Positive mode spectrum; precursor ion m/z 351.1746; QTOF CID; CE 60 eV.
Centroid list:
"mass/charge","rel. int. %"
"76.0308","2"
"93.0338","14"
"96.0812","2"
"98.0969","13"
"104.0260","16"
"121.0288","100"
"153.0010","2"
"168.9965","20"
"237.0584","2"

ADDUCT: [M+H]+
FORMULA: C18H26N2O3S
SMILES: C1(S(=O)(=O)c2ccc(C(=O)NCCC3CCNC3)cc2)CCCC1
